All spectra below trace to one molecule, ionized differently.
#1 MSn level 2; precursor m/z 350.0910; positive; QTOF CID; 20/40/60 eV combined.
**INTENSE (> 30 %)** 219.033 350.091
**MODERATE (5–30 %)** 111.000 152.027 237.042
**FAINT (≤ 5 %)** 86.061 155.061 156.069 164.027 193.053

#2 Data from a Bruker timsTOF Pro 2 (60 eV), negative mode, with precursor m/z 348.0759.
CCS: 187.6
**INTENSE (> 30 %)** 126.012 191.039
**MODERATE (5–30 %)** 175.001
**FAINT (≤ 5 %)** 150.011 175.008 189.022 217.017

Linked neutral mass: 349.0837 from 350.0910 as [M+H]+, 349.0832 from 348.0759 as [M-H]-
Formula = C16H16ClN3O4
Fragments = from the [M+H]+ precursor, 219.033 C11H8ClN2O+, 193.053 C10H10ClN2+, 156.069 C10H8N2+, 111.000 C6H4Cl+, 86.061 C4H8NO+
Smiles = Cc1c(C(=O)N2CCOCC2C(=O)O)cnn1-c1cccc(Cl)c1
